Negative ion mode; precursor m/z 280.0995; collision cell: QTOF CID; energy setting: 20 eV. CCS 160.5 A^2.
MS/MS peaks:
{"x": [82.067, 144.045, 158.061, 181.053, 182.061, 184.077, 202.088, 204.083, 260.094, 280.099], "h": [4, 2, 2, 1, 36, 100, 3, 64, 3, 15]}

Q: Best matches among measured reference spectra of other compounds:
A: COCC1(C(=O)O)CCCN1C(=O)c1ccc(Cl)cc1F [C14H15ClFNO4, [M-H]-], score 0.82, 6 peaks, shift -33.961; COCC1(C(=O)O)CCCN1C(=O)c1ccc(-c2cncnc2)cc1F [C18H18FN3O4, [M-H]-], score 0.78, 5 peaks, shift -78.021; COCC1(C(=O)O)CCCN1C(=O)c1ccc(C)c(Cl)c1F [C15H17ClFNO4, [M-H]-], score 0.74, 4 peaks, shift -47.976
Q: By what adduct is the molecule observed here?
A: [M-H]-
Q: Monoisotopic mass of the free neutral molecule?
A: 281.1063
Q: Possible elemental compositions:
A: C14H16FNO4 (+1.6 ppm), C10H15N7OS (+3.2 ppm), C5H15F4N7S (+7.8 ppm), C12H16ClN5O (+8.7 ppm); 25 CHNOPSFCl formulas within 10 ppm
Q: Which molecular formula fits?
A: C14H16FNO4
Q: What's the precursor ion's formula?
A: C14H15FNO4-
Q: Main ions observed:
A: 204.083 C12H11FNO-, 184.077 C12H10NO-, 182.061 C12H8NO-
Q: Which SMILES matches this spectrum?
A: COCC1(C(=O)O)CCCN1C(=O)c1ccccc1F
